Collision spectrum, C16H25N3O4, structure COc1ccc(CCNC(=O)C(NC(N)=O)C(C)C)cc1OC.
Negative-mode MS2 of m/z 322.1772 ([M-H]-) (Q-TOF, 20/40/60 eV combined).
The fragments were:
mz: [115.087,121.028,136.050,279.171]
relInt: [10,25,19,100]
CCS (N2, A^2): 177.0
